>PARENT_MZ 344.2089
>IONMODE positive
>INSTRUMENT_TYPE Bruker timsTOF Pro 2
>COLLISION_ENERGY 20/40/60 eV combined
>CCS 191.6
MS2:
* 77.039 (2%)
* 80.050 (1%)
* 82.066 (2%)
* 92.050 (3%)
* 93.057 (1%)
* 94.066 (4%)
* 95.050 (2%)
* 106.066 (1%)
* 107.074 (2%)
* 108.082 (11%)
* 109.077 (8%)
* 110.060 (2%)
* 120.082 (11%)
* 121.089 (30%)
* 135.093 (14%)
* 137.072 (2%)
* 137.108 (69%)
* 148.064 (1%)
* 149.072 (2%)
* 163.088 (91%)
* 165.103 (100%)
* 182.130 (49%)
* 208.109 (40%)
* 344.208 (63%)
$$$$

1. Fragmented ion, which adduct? [M+H]+
2. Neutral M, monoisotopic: 343.2008
3. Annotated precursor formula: C18H26N5O2+
4. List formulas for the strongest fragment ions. 208.109 C10H14N3O2+, 182.130 C9H16N3O+, 165.103 C9H13N2O+, 163.088 C9H11N2O+, 137.108 C8H13N2+, 135.093 C8H11N2+, 121.089 C8H11N+, 120.082 C8H10N+
5. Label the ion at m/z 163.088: C9H11N2O+
6. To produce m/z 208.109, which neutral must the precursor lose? C8H12N2
7. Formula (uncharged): C18H25N5O2
8. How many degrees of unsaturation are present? 9
9. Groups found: urea; pyridine
10. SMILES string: C(NC(=O)NCc1c(CC)c(CC)n[nH]c1=O)c1cc(C)nc(C)c1
